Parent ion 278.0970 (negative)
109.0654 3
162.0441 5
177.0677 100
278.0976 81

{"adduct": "[M-H]-", "formula": "C13H17N3O2S", "precursor_ion": "C13H16N3O2S-", "groups": "amide; furan", "smiles": "CC(C)c1nnc(NC(=O)c2occc2C(C)C)s1", "name": "3-(propan-2-yl)-N-[5-(propan-2-yl)-1,3,4-thiadiazol-2-yl]furan-2-carboxamide", "instrument": "Bruker timsTOF Pro 2", "collision_energy": "20/40/60 eV combined", "ccs": "171.0"}
